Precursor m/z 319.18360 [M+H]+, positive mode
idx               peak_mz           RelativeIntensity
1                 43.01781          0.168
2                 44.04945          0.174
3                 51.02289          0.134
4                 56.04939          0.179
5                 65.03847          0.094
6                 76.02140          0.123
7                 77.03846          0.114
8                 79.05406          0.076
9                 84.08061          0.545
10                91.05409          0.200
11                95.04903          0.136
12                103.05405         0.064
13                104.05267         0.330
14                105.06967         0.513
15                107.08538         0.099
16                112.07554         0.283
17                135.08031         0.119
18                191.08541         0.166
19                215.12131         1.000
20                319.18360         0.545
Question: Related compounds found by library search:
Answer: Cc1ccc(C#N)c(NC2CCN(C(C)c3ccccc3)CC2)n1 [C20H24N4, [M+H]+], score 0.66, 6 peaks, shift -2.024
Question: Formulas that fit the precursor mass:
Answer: C10H22N8O4 (-0.2 ppm), C17H28ClFO2 (+0.4 ppm), C8H24F2N8OS (+0.4 ppm), C18H26N2OS (-0.8 ppm), C13H26F4N2S (+3.3 ppm); 12 CHNOPSFCl formulas within 5 ppm
Question: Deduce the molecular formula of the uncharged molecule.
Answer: C18H26N2OS
Question: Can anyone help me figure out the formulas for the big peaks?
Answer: 215.12131 C10H19N2OS+, 112.07554 C6H10NO+, 105.06967 C8H9+, 104.05267 C4H10NS+, 91.05409 C7H7+, 84.08061 C5H10N+, 56.04939 C3H6N+, 44.04945 C2H6N+
Question: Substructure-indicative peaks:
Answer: 91.05409 = benzyl/tropylium; 84.08061 = tetrahydropyridinium (piperidine type)
Question: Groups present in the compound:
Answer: amide; tertiary amine; thioether; benzene ring; piperidine
Question: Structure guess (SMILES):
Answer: CC(c1ccccc1)N1CCCC(C(=O)N2CCSCC2)C1
Question: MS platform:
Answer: Orbitrap ID-X, MSn scans merged into one pseudo-MS2
Question: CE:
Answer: merged NCE 20/30/40/60
